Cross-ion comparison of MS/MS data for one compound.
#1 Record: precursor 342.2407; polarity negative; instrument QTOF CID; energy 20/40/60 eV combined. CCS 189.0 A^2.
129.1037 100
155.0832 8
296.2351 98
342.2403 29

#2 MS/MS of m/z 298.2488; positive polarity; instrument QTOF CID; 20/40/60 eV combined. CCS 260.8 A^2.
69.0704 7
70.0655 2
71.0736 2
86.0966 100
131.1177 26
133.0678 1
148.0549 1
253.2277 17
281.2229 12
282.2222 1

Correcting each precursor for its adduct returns 297.2425 from 342.2407 as [M+HCOO]-; 297.2415 from 298.2488 as [M+H]+.
formula: C16H31N3O2
fragments: from the [M+HCOO]- precursor, 296.2351 C16H30N3O2-; 155.0832 C7H11N2O2-; 129.1037 C6H13N2O-
smiles: CC(C)(C)C(NC(=O)NCC1CCCCCCC1)C(N)=O
